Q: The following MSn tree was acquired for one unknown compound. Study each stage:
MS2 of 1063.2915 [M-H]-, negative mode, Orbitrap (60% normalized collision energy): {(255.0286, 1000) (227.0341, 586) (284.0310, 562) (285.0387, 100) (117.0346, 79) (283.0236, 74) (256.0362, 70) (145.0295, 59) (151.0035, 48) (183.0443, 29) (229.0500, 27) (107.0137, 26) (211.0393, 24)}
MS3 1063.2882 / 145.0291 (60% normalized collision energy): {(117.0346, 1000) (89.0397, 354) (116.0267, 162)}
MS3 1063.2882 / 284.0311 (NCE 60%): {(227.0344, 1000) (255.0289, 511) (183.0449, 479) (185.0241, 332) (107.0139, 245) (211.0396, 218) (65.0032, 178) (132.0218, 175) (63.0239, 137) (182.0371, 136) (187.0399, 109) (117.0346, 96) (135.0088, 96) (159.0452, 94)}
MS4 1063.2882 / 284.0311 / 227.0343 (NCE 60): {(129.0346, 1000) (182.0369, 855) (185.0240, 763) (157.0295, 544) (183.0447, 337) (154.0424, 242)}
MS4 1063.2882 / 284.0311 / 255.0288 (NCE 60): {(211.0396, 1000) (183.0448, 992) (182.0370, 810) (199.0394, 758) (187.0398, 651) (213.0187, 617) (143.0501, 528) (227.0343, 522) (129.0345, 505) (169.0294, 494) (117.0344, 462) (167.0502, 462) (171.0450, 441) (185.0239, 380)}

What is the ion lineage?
C48H55O27-, minus C39H50O25 gives C9H5O2-
FORMULA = C48H56O27
CLASS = Flavonoid glycosides
NP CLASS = Shikimates and Phenylpropanoids; Flavonoids; Flavonols
SMILES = CC1OC(OC2C(Oc3c(-c4ccc(O)cc4)oc4cc(OC5OC(CO)C(O)C(OC6OC(CO)C(O)C(O)C6O)C5OC(=O)C=Cc5ccc(O)cc5)cc(O)c4c3=O)OC(CO)C(O)C2O)C(O)C(O)C1O
REPORTED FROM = Allium ursinum
